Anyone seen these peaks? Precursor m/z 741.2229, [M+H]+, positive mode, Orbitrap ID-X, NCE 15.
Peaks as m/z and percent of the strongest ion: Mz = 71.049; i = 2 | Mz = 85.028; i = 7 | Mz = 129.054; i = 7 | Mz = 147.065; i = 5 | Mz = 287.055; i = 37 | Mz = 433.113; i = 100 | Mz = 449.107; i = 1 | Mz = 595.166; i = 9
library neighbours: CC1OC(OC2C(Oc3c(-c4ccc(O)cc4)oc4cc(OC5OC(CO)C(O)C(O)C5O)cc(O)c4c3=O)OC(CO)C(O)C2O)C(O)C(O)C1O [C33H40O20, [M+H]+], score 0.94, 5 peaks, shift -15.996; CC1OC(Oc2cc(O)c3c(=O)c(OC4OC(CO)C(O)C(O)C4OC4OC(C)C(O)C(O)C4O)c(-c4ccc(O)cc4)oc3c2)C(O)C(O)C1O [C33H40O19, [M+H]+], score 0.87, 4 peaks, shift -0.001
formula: C33H40O19
fragments: 595.166 C27H31O15+; 433.113 C21H21O10+; 287.055 C15H11O6+; 129.054 C6H9O3+; 85.028 C4H5O2+
smiles: CC1OC(OCC2OC(Oc3c(-c4ccc(O)cc4)oc4cc(OC5OC(C)C(O)C(O)C5O)cc(O)c4c3=O)C(O)C(O)C2O)C(O)C(O)C1O
name: Robinin
